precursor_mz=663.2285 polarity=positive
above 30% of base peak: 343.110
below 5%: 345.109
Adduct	[2M+Na]+
Formula	C16H20N2O3S
Instrument	Bruker timsTOF Pro 2
Collision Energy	40 eV
Ccs	239.5
